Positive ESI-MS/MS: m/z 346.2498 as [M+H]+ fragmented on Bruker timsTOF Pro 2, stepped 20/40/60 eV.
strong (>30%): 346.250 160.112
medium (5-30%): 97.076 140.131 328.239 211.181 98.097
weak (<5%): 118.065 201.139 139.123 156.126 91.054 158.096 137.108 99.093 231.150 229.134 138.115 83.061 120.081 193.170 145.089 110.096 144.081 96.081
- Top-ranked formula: C20H31N3O2
- Propose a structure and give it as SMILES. Cc1ccc(N2CCCC(N3CCN(CC(C)(C)O)CC3)C2=O)cc1
